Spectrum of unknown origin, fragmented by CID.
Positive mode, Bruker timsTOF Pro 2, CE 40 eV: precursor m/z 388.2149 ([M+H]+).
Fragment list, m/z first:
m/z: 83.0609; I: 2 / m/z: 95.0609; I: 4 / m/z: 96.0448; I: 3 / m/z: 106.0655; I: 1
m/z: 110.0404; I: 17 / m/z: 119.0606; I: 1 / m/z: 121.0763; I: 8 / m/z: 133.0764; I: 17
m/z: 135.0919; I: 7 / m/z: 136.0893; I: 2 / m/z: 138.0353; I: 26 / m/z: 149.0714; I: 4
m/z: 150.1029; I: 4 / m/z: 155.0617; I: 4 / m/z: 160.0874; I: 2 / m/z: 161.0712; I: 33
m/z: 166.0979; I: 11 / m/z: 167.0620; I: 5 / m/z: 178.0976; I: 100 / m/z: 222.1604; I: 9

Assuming [M+H]+, subtracting the adduct gives 388.2149 - 1.0073 = 387.2076 Da for the neutral.
Elemental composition C20H26FN5O2 (+1.5 ppm, RDBE 10), picked from 55 formulas within 10 ppm.
Given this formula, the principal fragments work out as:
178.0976 C9H12N3O+, loss of C11H15FN2O
161.0712 C9H9N2O+, loss of C11H18FN3O
138.0353 C7H5FNO+, loss of C13H22N4O
133.0764 C8H9N2+, loss of C12H18FN3O2
110.0404 C6H5FN+, loss of C14H22N4O2
Proposed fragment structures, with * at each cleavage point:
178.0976 *CC1CC(=O)N(*)C1c1cnn(C)c1
138.0353 *C(=O)Cc1ccc(F)cn1
110.0404 *Cc1ccc(F)cn1
The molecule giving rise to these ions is Cn1cc(C2C(CNC(=O)Cc3ccc(F)cn3)CC(=O)N2C(C)(C)C)cn1 (C20H26FN5O2).
